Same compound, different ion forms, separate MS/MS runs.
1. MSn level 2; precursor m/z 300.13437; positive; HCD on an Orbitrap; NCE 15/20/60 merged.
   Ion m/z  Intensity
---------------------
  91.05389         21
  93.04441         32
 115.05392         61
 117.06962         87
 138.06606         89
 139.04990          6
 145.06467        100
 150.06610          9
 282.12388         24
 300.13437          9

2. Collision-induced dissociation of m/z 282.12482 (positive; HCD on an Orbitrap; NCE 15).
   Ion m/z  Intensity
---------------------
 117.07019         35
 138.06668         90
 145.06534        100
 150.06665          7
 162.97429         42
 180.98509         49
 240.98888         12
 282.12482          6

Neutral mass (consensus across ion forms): 299.1271 from 300.13437 as [M+H]+; 299.1281 from 282.12482 as [M+H-H2O]+
1. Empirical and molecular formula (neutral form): C16H17N3O3
2. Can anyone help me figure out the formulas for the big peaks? from the [M+H-H2O]+ precursor, 150.06665 C7H8N3O+, 145.06534 C10H9O+, 138.06668 C6H8N3O+, 117.07019 C9H9+
3. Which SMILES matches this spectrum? c1(C(=O)NCC(Cc2ccccc2)C(=O)O)cc(C)ncn1
